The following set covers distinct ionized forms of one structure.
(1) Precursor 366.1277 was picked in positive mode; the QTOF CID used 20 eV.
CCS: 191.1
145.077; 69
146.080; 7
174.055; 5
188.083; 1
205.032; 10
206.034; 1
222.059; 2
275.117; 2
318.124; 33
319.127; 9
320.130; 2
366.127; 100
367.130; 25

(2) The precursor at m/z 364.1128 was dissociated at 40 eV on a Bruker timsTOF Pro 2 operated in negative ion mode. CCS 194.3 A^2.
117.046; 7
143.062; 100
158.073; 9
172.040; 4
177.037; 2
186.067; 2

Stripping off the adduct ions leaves 365.1204 from 366.1277 as [M+H]+; 365.1201 from 364.1128 as [M-H]-.
Formula	C20H19N3O2S
Fragments	from the [M-H]- precursor, 172.040 C10H6NO2-, 158.073 C9H8N3-, 143.062 C9H7N2-, 117.046 C7H5N2-
Smiles	CSCc1c(C(=O)NC(C)c2nc3ccccc3[nH]2)oc2ccccc12
